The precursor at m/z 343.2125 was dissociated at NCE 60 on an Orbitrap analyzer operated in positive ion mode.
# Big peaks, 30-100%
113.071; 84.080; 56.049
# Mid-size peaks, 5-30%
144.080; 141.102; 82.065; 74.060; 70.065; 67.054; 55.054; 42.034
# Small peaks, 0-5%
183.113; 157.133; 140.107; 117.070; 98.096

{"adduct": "[M+H]+", "neutral_mass": "342.2056", "diagnostic_ions": "84.080 = tetrahydropyridinium (piperidine type)", "formula": "C19H26N4O2", "rdbe": "9", "smiles": "CC(=O)N(C)C1CCN(C(=O)NCCc2cccc3[nH]ccc23)CC1"}
